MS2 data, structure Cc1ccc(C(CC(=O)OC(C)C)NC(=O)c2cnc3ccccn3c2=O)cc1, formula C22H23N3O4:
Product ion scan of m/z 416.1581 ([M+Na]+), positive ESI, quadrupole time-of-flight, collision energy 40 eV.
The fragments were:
> 416.1508 5
> 375.1158 10 <C19H18N3NaO4+>
> 374.1249 5
> 374.1126 13
> 374.1049 11
> 352.1273 5
> 254.1125 3
> 213.0289 7
> 212.0480 19
> 212.0424 100 <C9H7N3NaO2+>
